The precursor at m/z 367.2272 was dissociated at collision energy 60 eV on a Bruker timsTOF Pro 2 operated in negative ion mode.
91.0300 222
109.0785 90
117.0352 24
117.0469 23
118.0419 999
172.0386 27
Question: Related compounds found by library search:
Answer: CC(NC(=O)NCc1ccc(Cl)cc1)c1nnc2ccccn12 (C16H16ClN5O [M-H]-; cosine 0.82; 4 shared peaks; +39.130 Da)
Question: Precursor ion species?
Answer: [M-H]-
Question: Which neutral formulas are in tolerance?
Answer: C24H32O3 (-1.8 ppm), C17H32N6OS (-3.7 ppm), C20H28N6O (+5.5 ppm), C25H30F2 (+7.9 ppm), C18H38FO2PS (+8.3 ppm); 36 CHNOPSFCl formulas within 10 ppm
Question: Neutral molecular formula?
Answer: C20H28N6O
Question: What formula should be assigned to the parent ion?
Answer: C20H27N6O-
Question: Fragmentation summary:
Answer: 118.0419 C6H4N3-, 109.0785 C6H9N2-
Question: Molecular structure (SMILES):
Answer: CC(C)CCn1ncc(C(=O)NC(C)c2nnc3ccccn23)c1C(C)C
